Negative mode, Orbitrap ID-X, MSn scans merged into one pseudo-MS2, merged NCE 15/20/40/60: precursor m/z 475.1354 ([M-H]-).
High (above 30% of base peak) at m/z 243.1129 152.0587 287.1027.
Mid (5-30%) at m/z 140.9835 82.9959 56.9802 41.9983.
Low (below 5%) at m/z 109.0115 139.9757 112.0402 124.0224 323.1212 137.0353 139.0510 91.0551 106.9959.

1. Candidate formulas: C16H31ClFN4O5PS (+0.3 ppm), C23H28N2O5S2 (-2.7 ppm), C18H32Cl2F2N4S2 (+2.8 ppm), C12H24F3N10O3PS (-3.5 ppm); 187 CHNOPSFCl formulas within 5 ppm
2. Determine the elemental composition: C23H28N2O5S2
3. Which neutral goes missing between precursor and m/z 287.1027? C8H12OS2
4. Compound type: Carboxylic acids and derivatives / Amino acids, peptides, and analogues
5. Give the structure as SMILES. c1ccccc1CCC(NC1CSC(c2cccs2)CN(CC(=O)O)C1=O)C(=O)OCC
6. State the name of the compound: Temocapril
